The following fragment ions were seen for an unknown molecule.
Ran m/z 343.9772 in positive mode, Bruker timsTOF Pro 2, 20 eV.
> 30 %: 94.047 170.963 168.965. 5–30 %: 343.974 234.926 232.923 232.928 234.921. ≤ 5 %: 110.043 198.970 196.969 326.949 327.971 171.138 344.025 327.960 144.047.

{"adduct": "[M+H]+", "formula": "C10H12BrF2NO3S", "smiles": "Cc1c(Br)cccc1S(=O)(=O)NCC(F)(F)CO"}
